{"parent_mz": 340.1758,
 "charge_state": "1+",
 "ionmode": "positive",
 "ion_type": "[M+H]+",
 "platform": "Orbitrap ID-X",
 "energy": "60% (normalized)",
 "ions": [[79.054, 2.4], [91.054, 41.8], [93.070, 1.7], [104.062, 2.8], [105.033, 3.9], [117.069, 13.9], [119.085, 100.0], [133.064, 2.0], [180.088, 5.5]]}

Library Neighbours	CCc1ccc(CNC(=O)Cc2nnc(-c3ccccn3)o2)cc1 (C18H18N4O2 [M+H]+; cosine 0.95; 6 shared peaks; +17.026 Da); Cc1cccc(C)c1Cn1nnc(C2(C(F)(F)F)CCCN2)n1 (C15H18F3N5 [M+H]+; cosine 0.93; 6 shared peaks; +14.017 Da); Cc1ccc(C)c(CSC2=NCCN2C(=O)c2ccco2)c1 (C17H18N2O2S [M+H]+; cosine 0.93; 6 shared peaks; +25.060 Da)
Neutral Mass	339.1695
Candidate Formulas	C13H22ClN9 (-0.4 ppm), C18H21N5O2 (-3.0 ppm), C18H26FNO2S (+5.0 ppm); 18 CHNOPSFCl formulas within 5 ppm
Formula	C18H21N5O2
Fragments	180.088 C7H10N5O+, 119.085 C9H11+, 117.069 C9H9+, 91.054 C7H7+
Groups	amide, benzene ring, pyrimidine
Smiles	CCc1ccc(CN(C(C)=O)c2nc3nc(C)c(C)c(=O)n3[nH]2)cc1
Name	N-{5,6-DIMETHYL-7-OXO-4H,7H-[1,2,4]TRIAZOLO[1,5-A]PYRIMIDIN-2-YL}-N-[(4-ETHYLPHENYL)METHYL]ACETAMIDE
